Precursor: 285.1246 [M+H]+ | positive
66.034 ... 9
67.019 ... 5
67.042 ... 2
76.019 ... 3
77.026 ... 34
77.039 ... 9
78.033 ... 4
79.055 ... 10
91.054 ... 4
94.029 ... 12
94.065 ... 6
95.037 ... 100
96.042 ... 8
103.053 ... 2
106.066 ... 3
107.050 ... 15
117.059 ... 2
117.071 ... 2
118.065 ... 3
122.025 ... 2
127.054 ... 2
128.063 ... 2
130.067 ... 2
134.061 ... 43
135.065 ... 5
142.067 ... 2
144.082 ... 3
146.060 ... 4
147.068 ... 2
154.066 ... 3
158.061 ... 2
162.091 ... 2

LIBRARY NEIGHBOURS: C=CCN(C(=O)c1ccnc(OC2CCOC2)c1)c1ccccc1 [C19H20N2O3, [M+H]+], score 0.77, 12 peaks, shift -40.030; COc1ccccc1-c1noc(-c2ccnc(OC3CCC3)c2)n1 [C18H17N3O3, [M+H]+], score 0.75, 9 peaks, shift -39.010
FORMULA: C16H16N2O3
PRECURSOR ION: C16H17N2O3+
FRAGMENTS: 134.061 C8H8NO+, 95.037 C5H5NO+, 77.026 C5H3N+
DIAGNOSTIC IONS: 77.039 = phenyl
NAME: 4-(2,7-dimethyl-3,4-dihydro-2H-1,4-benzoxazine-4-carbonyl)-1,2-dihydropyridin-2-one
SMILES: Cc1ccc2c(c1)OC(C)CN2C(=O)c1cc[nH]c(=O)c1
INSTRUMENT: Bruker timsTOF Pro 2
COLLISION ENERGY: 60 eV
CCS: 169.9
